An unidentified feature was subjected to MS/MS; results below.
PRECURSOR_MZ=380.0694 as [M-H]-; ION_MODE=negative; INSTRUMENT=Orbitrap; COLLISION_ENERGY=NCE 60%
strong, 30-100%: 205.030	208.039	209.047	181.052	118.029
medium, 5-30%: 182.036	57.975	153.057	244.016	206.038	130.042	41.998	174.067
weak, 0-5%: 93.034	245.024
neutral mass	381.0768
fragments	244.016 C13H7ClNO2-; 209.047 C13H7NO2-; 41.998 CNO-
formula	C21H16ClNO4
smiles	O=C(Nc1ccc(Cl)c(C(=O)O)c1)c1ccc(OCc2ccccc2)cc1
